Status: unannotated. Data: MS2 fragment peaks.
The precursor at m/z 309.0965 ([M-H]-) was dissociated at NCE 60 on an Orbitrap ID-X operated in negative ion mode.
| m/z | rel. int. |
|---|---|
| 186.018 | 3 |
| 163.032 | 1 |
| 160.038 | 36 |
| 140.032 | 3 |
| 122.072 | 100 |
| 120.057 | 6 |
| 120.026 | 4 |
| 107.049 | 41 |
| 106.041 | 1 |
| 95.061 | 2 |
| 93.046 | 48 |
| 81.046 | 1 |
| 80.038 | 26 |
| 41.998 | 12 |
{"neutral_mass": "310.1041", "precursor_ion": "C14H12F3N4O-", "fragments": "160.038 C7H5F3N-; 122.072 C6H8N3-; 107.049 C5H5N3-; 93.046 C5H5N2-; 80.038 C4H4N2-", "diagnostic_ions": "41.998 = cyanate", "formula": "C14H13F3N4O", "rdbe": "9", "groups": "urea, benzene ring, imidazole, trifluoromethyl", "name": "N-[2-(TRIFLUOROMETHYL)PHENYL]-1H,4H,5H,6H,7H-IMIDAZO[4,5-C]PYRIDINE-5-CARBOXAMIDE", "smiles": "O=C(Nc1ccccc1C(F)(F)F)N1CCc2nc[nH]c2C1"}
